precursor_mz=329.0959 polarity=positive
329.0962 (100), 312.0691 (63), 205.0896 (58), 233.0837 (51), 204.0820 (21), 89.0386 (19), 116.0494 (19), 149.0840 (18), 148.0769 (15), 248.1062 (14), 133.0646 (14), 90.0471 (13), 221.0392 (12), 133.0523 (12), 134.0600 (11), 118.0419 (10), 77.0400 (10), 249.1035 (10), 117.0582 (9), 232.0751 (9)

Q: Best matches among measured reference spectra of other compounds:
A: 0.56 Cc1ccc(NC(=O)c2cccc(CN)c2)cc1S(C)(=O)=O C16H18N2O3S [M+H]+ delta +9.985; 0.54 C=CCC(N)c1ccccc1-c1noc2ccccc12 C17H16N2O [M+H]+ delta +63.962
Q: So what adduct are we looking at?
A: [M+H-CH3OH]+
Q: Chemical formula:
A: C18H20N2O4S
Q: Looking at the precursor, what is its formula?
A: C17H17N2O3S+
Q: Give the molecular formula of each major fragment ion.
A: 312.0691 C17H14NO3S+; 149.0840 C9H11NO+; 148.0769 C9H10NO+; 116.0494 C8H6N+; 89.0386 C7H5+
Q: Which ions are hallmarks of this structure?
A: 77.0400 = phenyl
Q: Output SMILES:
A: COCC(NS(=O)(=O)c1cccc(C)c1C#N)c1cccc(OC)c1
Q: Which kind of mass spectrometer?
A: Bruker timsTOF Pro 2
Q: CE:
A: 20/40/60 eV combined
Q: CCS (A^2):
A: 163.9
